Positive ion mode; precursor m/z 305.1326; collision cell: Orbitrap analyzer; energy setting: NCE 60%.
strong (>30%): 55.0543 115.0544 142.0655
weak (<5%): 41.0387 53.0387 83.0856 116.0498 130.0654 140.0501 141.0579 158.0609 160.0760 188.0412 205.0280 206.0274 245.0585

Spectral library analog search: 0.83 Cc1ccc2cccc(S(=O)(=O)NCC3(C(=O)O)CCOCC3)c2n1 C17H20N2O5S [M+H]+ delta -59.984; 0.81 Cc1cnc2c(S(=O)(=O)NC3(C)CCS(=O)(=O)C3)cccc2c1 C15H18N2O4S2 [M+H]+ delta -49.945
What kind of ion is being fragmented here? [M+H]+
What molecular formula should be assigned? C16H20N2O2S
What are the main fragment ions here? 206.0274 C10H8NO2S+; 142.0655 C10H8N+; 55.0543 C4H7+
Structure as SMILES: Cc1ccc2cccc(S(=O)(=O)NC(C)C3CCC3)c2n1
Compound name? N-(1-cyclobutylethyl)-2-methylquinoline-8-sulfonamide
